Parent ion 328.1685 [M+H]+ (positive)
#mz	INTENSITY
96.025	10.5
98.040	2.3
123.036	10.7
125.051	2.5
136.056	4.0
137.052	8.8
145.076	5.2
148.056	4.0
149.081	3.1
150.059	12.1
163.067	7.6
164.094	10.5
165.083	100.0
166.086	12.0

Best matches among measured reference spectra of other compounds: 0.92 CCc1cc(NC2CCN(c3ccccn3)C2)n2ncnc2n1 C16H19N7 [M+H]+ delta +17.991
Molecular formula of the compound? C16H18FN7
Equivalents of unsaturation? 11
Tentative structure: N(c1cc(CC)nc2ncnn12)C1CCN(c2ncccc2F)C1
MS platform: Bruker timsTOF Pro 2
CE: 40 eV
CCS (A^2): 176.0
